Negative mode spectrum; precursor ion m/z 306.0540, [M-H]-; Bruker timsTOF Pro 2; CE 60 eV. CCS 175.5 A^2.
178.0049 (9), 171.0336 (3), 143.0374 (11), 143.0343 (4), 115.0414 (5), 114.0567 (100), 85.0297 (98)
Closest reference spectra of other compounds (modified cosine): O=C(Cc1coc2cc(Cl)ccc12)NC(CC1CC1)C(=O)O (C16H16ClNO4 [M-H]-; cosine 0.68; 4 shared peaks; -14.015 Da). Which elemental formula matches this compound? C15H14ClNO4. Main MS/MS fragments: 143.0374 C9H5NO-; 114.0567 C5H8NO2-; 85.0297 C4H5O2-. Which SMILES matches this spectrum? Clc1ccc2c(CC(=O)N3CC(C)(C(=O)O)C3)coc2c1.
